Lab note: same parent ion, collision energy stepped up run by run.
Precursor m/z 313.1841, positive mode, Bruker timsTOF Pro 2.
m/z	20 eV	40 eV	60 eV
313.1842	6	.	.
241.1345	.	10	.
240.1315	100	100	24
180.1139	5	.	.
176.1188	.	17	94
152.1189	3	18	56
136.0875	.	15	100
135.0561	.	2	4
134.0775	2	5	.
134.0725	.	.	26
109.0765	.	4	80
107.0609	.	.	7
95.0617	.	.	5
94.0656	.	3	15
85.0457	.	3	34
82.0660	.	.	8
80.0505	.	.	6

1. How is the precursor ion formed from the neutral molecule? [M+H]+
2. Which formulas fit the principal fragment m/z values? 240.1315 C12H16F2N3+; 109.0765 C6H9N2+; 94.0656 C6H8N+; 85.0457 C5H6F+
3. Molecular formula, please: C15H22F2N4O
4. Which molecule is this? 5-[(3,3-difluorocyclobutyl)methyl]-N,N,1-trimethyl-1H,4H,5H,6H,7H-pyrazolo[4,3-c]pyridine-4-carboxamide
5. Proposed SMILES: CN(C)C(=O)C1c2cnn(C)c2CCN1CC1CC(F)(F)C1
